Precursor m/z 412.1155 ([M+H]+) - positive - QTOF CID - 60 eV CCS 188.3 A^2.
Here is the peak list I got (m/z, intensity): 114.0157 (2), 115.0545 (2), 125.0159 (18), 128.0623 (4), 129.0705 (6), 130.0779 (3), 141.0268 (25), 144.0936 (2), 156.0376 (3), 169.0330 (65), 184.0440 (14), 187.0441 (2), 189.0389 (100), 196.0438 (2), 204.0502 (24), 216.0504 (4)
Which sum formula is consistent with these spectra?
C18H17ClF3N5O
Structure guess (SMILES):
N(CC1(c2cccc(Cl)c2)CCOCC1)c1ccc2nnc(C(F)(F)F)n2n1
